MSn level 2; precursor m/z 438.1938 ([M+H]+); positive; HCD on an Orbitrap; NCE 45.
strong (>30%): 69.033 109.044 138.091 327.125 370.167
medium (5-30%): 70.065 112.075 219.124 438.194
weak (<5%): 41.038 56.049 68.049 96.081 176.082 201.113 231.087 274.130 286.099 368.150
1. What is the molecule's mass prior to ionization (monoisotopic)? 437.1863
2. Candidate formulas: C16H29F5N3O3P (-0.3 ppm), C23H24FN5O3 (+0.5 ppm), C20H28ClF4N3O (+1.9 ppm), C15H31N7O4S2 (-3.1 ppm), C23H27N5O2S (-4.6 ppm); 75 CHNOPSFCl formulas within 5 ppm
3. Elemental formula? C23H24FN5O3
4. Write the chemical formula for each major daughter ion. 370.167 C19H21FN5O2+, 327.125 C17H16FN4O2+, 138.091 C8H12NO+, 109.044 C7H6F+, 69.033 C4H5O+
5. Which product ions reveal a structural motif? 109.044 = fluorobenzyl
6. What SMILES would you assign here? Cn1c(=O)n(Cc2ccccc2F)c(=O)c2c(N3CCN(C(=O)C4CC4)CC3)ccnc21
